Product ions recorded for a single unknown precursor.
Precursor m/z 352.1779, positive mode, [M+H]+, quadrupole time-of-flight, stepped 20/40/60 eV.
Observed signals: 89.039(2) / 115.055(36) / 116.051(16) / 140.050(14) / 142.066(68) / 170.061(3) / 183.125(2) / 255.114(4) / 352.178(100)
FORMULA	C19H21N5O2
SMILES	CCn1cnnc1C1CN(C(=O)C2(c3ccc(C#N)cc3)CC2)CCO1
